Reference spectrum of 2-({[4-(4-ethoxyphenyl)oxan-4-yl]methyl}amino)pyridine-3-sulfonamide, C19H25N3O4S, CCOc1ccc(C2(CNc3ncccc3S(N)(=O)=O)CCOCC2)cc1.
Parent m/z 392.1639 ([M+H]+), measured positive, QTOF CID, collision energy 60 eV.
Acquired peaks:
S, over 30%:
107.050 [C7H7O+] 127.055 [C10H7+] 145.066 [C10H9O+]
M, 5 to 30%:
77.039 [C6H5+] 91.055 [C7H7+] 93.045 [C5H5N2+] 105.071 [C8H9+] 115.055 [C9H7+] 117.071 [C9H9+] 131.050 [C9H7O+] 132.058 135.082 [C9H11O+] 144.058 [C5H10N3S+] 147.081 [C10H11O+] 158.074 161.097 [C11H13O+] 173.097 [C12H13O+]
W, up to 5%:
119.050 [C8H7O+] 119.087 [C9H11+] 157.068
